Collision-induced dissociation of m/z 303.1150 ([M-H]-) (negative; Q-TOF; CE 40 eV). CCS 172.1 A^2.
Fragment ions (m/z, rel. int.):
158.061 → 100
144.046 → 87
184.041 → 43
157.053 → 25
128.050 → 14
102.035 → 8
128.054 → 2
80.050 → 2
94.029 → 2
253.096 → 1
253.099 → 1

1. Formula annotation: C16H17FN2O3
2. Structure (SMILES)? O=C(Cn1ccc(=O)c2ccccc21)N1CC(F)CC1CO
3. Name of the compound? 1-{2-[(2S,4S)-4-fluoro-2-(hydroxymethyl)pyrrolidin-1-yl]-2-oxoethyl}-1,4-dihydroquinolin-4-one
